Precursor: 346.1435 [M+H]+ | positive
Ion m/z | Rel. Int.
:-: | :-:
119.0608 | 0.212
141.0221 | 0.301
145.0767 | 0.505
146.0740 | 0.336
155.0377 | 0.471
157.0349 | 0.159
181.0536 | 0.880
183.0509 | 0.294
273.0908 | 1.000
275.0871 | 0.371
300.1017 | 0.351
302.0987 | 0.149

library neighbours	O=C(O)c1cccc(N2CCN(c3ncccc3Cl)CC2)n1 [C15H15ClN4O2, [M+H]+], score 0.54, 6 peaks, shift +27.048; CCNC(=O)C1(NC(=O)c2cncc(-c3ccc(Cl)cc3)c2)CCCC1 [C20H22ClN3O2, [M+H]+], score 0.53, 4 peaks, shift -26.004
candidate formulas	C9H22Cl2FN9 (+0.9 ppm), C17H20ClN5O (+1.7 ppm), C15H19N7OS (-2.8 ppm); 64 CHNOPSFCl formulas within 10 ppm
formula	C17H20ClN5O
precursor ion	C17H21ClN5O+
fragments	273.0908 C14H14ClN4+, 181.0536 C9H10ClN2+, 145.0767 C9H9N2+
rdbe	10
smiles	CCNC(=O)c1cc(N2CCN(c3ccc(Cl)cn3)CC2)ccn1
instrument	Bruker timsTOF Pro 2
collision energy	40 eV
ccs	189.1
